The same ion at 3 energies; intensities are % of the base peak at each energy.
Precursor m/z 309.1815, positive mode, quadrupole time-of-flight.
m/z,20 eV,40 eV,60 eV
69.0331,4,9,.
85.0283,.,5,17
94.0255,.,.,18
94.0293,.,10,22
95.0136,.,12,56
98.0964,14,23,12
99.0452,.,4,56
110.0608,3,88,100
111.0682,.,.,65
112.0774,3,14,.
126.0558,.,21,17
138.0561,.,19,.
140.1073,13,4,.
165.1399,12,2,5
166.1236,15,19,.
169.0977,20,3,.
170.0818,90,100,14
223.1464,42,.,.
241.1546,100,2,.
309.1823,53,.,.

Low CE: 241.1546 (C12H21N2O3+) most intense. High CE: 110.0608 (C6H8NO+) most intense.
Q: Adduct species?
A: [M+H]+
Q: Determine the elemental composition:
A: C16H24N2O4
Q: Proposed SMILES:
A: COC(=O)C1CC1C(=O)N1CCN(C(=O)C2CC2)CC1(C)C
